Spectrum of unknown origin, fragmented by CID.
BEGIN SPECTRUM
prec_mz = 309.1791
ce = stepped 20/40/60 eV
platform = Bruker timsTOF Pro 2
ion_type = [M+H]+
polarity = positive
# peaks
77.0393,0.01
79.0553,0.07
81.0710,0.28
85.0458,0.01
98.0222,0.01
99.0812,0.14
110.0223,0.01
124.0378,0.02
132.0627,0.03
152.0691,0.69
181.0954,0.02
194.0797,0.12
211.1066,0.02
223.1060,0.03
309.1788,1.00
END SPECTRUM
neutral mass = 308.1712
precursor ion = C14H24F3N2O2+
fragments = 194.0797 C8H11F3NO+; 152.0691 C6H9F3N+; 99.0812 C6H11O+; 81.0710 C6H9+
formula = C14H23F3N2O2
rdbe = 3
groups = amide, secondary amine, piperidine, trifluoromethyl
smiles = FC(F)(F)C1CCC(NC2CCCOCC2)CN1C(C)=O
name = 1-{5-[(oxepan-4-yl)amino]-2-(trifluoromethyl)piperidin-1-yl}ethan-1-one
